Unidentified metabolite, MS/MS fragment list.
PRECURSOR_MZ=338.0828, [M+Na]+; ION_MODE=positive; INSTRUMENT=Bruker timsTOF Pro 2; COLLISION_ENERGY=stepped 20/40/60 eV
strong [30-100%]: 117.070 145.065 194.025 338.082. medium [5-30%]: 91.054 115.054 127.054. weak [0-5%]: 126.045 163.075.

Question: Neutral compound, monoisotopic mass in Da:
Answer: 315.0929
Question: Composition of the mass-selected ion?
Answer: C17H17NNaO3S+
Question: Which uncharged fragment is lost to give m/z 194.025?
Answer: C10H8O
Question: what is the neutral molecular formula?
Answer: C17H17NO3S
Question: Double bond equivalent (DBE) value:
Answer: 10
Question: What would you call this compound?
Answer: N-[1-(1-benzofuran-2-yl)ethyl]-1-phenylmethanesulfonamide
Question: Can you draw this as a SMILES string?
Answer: CC(NS(=O)(=O)Cc1ccccc1)c1cc2ccccc2o1
